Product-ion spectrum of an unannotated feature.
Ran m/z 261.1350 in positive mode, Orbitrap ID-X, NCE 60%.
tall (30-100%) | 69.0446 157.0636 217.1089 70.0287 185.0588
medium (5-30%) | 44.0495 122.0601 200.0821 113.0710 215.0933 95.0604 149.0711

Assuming [M+H]+, subtracting the adduct gives 261.1350 - 1.0073 = 260.1277 Da for the neutral.
The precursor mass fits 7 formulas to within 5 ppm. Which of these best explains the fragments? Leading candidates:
C13H16N4O2 +1.5 ppm, 100%
C10H17FN4O3 -2.9 ppm, 54%
C11H21N2O3P -4.8 ppm, 54%
Fragment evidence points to C13H16N4O2; deviation +1.5 ppm, 8 rings plus double bonds.
Proposed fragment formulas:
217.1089 C11H13N4O+, loss of C2H4O
215.0933 C11H11N4O+, loss of C2H6O
200.0821 C11H10N3O+, loss of C2H7NO
157.0636 C9H7N3+, loss of C4H10NO2
122.0601 C7H8NO+, loss of C6H9N3O
44.0495 C2H6N+, loss of C11H11N3O2
Substructures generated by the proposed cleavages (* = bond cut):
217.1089 *Nc1ccnc(Nc2ccc(OC)cc2)n1
215.0933 *Nc1ccnc(Nc2ccc(OC)cc2)n1
200.0821 *c1ccnc(Nc2ccc(OC)cc2)n1
122.0601 *Nc1ccc(OC)cc1
Final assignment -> Cardiogenol C, C13H16N4O2, COc1ccc(Nc2nccc(NCCO)n2)cc1
Structural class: Aniline and substituted anilines
